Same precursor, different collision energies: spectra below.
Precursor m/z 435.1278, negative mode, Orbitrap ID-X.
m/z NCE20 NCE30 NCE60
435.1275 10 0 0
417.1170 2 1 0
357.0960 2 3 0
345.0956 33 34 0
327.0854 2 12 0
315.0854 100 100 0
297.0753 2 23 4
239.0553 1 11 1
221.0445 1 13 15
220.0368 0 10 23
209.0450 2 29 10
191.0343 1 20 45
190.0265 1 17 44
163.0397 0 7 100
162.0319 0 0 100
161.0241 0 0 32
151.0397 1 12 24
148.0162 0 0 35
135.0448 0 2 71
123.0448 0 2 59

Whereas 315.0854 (C17H15O6-) is the most intense fragment under gentle conditions, 162.0319 (C9H6O3-) prevails under harsh ones.
Q: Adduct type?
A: [M-H]-
Q: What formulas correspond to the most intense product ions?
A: 345.0956 C18H17O7-, 327.0854 C18H15O6-, 315.0854 C17H15O6-, 297.0753 C17H13O5-, 239.0553 C11H11O6-, 221.0445 C11H9O5-, 220.0368 C11H8O5-, 209.0450 C10H9O5-
Q: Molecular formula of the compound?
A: C21H24O10
Q: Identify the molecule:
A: Coatlin A
Q: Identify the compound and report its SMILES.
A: O=C(c1ccc(O)c(C2OC(CO)C(O)C(O)C2O)c1O)C(O)Cc1ccc(O)cc1
